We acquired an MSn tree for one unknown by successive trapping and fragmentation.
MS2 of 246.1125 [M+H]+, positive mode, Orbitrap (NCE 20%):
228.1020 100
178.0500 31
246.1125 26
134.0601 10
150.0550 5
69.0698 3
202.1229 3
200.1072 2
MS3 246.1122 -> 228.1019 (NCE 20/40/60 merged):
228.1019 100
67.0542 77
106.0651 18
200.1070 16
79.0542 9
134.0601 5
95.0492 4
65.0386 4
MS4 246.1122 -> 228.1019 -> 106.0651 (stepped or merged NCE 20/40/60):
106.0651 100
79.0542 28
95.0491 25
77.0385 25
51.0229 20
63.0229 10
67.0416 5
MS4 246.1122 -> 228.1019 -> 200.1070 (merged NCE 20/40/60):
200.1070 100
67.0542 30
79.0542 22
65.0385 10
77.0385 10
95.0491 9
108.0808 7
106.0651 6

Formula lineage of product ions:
C14H16NO3+ -(H2O)-> C14H14NO2+ -(C7H6O2)-> C7H8N+
C14H16NO3+ -(H2O)-> C14H14NO2+ -(CO)-> C13H14NO+
Q: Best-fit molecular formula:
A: C14H15NO3
Q: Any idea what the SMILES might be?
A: Cc1ccc(NC(=O)C2CC=CC2)cc1C(=O)O
